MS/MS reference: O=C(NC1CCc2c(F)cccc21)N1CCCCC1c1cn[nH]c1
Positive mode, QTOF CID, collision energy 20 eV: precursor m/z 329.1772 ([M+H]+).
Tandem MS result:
strong (>30%): 84.081 [C5H10N+]
medium (5-30%): 127.087 [C6H11N2O+] 135.061 [C9H8F+] 135.093 152.119 178.098 [C9H12N3O+] 261.141 [C15H18FN2O+] 329.178 [C18H22FN4O+]
weak (<5%): 195.125 [C9H15N4O+]
CCS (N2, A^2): 178.4
